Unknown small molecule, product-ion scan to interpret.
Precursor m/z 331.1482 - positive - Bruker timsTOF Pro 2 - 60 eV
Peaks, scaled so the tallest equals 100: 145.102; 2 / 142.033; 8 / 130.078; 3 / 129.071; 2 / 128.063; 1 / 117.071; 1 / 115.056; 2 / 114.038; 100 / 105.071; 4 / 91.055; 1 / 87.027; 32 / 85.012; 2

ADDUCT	[M+H]+
NEUTRAL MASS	330.1402
PRECURSOR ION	C18H23N2O2S+
FRAGMENTS	142.033 C6H8NOS+; 114.038 C5H8NS+; 105.071 C8H9+
FORMULA	C18H22N2O2S
RDBE	9
GROUPS	amide, benzene ring, pyrrolidine, thiazole
SMILES	Cc1ccccc1C1CCCN1C(=O)Cn1c(C)c(C)sc1=O
